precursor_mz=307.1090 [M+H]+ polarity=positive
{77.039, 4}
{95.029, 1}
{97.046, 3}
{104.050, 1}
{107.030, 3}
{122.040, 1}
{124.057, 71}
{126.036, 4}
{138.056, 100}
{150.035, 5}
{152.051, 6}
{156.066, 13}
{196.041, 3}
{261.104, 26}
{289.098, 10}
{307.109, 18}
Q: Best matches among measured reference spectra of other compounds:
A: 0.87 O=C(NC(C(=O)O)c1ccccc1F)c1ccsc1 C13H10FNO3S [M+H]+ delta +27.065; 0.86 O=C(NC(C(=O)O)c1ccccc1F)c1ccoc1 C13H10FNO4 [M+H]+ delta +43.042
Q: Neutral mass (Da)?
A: 306.1016
Q: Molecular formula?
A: C15H15FN2O4
Q: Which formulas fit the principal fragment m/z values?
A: 289.098 C15H14FN2O3+, 261.104 C14H14FN2O2+, 124.057 C7H7FN+
Q: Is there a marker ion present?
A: 77.039 = phenyl
Q: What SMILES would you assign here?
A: CC(C)c1cc(C(=O)Nc2ccc(CC(=O)O)c(F)c2)no1
Q: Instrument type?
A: Bruker timsTOF Pro 2
Q: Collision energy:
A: stepped 20/40/60 eV
Q: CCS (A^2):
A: 176.3
